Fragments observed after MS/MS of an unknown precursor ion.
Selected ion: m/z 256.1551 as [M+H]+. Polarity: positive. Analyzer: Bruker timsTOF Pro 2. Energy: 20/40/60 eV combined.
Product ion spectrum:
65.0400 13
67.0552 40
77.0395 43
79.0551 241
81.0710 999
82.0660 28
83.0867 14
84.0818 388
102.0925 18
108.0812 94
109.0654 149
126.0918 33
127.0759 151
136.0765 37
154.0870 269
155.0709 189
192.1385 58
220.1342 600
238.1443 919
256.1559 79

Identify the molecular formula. C13H21NO4. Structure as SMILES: O=C(O)C1CCCC(C(=O)NCC2(CO)CC2)C1.
